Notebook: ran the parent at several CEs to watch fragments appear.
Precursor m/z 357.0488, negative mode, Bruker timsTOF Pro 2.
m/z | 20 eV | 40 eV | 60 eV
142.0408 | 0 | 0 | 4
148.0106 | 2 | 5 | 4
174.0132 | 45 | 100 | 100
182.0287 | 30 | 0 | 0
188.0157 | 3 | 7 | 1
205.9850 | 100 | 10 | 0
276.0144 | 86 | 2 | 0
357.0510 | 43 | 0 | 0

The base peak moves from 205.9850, C8H4N3S2-, at the lowest energy to 174.0132, C8H4N3S-, at the highest.
1. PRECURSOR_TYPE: [M-H]-
2. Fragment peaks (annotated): 205.9850 C8H4N3S2-, 182.0287 C8H8NO2S-, 174.0132 C8H4N3S-
3. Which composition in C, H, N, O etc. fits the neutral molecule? C16H14N4O2S2
4. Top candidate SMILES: CC(Sc1nnc2sc3ccccc3n12)C(=O)NCc1ccco1
